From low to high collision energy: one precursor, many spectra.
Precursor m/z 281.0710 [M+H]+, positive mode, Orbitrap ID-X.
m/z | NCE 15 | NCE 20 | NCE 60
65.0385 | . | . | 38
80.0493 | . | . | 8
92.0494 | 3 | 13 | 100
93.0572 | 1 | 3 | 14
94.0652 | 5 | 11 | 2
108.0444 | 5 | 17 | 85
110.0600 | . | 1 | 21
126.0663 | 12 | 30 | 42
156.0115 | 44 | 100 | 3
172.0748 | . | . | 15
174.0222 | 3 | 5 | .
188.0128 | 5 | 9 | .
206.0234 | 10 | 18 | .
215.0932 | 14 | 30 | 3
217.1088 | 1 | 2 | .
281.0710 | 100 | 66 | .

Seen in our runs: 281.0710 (C11H13N4O3S+) tops the low-energy scan, 92.0494 (C6H6N+) tops the high-energy scan.
{"fragments": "156.0115 C6H6NO2S+, 126.0663 C5H8N3O+, 94.0652 C6H8N+, 93.0572 C6H7N+, 92.0494 C6H6N+", "formula": "C11H12N4O3S", "class": "Benzene and substituted derivatives / Benzenesulfonamides", "smiles": "COc1cnc(NS(=O)(=O)c2ccc(N)cc2)nc1", "name": "sulfameter"}
